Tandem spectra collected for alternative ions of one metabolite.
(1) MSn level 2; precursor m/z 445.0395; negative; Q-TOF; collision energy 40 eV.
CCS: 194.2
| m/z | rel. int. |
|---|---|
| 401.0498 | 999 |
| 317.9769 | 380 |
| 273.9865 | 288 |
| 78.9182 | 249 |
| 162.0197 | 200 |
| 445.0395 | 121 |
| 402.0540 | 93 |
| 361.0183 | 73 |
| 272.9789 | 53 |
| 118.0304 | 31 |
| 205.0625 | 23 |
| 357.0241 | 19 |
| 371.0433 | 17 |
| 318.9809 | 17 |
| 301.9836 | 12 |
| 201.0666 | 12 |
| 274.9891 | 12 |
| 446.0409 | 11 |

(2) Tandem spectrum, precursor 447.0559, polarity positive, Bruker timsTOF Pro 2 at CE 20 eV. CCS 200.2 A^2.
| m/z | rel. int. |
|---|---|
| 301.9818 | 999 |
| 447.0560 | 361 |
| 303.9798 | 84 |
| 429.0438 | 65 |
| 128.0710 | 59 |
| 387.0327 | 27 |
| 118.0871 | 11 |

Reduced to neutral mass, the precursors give 446.0468 from 445.0395 as [M-H]-, 446.0486 from 447.0559 as [M+H]+.
Q: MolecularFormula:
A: C20H19BrN2O5
Q: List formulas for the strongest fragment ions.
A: from the [M-H]- precursor, 401.0498 C19H18BrN2O3-, 361.0183 C16H14BrN2O3-, 273.9865 C13H9BrNO-, 118.0304 C7H4NO-, 78.9182 Br-
Q: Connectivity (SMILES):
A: O=C(O)CC1CN(C(=O)c2cccc(NC(=O)c3cccc(Br)c3)c2)CCO1
